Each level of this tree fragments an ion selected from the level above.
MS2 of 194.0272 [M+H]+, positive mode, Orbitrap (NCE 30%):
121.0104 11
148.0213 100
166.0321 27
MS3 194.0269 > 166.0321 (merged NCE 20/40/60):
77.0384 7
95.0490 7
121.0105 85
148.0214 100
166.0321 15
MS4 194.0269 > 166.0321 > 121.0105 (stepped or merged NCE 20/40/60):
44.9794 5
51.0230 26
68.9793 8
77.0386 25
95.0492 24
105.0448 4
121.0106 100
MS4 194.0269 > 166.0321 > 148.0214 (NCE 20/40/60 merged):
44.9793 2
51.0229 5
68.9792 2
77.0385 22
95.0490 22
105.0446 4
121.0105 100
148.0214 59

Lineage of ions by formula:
C9H8NO2S+ -(CO)-> C8H8NOS+ -(CH3NO)-> C7H5S+
C9H8NO2S+ -(CO)-> C8H8NOS+ -(H2O)-> C8H6NS+
FORMULA	C9H7NO2S
NAME	1,2-Benzisothiazole-3-acetic acid
SMILES	O=C(O)Cc1nsc2ccccc12
